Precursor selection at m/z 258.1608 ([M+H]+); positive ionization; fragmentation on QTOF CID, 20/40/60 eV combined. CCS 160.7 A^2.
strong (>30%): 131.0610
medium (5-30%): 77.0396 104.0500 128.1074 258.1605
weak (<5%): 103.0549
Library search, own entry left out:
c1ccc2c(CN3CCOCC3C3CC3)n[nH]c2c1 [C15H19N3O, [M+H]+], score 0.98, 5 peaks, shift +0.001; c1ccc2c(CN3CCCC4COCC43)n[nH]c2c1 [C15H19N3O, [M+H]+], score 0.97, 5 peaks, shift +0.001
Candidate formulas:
C7H21ClFN7 (+1.6 ppm), C12H20FN3O2 (-1.7 ppm), C15H19N3O (+2.8 ppm), C13H24NO2P (-3.7 ppm); 8 CHNOPSFCl formulas within 10 ppm
Identify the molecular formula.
C15H19N3O
Precursor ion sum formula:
C15H20N3O+
Label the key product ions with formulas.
131.0610 C8H7N2+, 128.1074 C7H14NO+, 77.0396 C6H5+
SMILES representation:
C1CCC12COCCN2Cc1n[nH]c2ccccc12
